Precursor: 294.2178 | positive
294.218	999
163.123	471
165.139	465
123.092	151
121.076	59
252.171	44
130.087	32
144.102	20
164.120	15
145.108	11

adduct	[M+H]+
candidate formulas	C16H27N3O2 (+0.7 ppm), C15H32ClNO2 (-5.6 ppm), C9H24FN9O (+5.9 ppm); 9 CHNOPSFCl formulas within 10 ppm
formula	C16H27N3O2
fragments	252.171 C13H22N3O2+; 165.139 C10H17N2+; 163.123 C10H15N2+; 123.092 C7H11N2+; 121.076 C7H9N2+
groups	alcohol; methoxy; tertiary amine; pyridine; pyrrolidine
smiles	COC1CC(CO)N(Cc2ccc(N(C)C(C)C)nc2)C1
name	[(2S,4R)-4-methoxy-1-({6-[methyl(propan-2-yl)amino]pyridin-3-yl}methyl)pyrrolidin-2-yl]methanol
instrument	Bruker timsTOF Pro 2
collision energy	20 eV
ccs	177.3
